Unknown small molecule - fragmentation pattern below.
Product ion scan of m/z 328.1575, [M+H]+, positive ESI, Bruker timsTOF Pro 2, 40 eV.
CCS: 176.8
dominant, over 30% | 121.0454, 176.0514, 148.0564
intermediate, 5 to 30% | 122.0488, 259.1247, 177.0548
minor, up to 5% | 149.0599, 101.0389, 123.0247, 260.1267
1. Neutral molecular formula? C17H18FN5O
2. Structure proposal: Fc1ccc(-c2nc(CN3CCCC3Cn3cncn3)co2)cc1
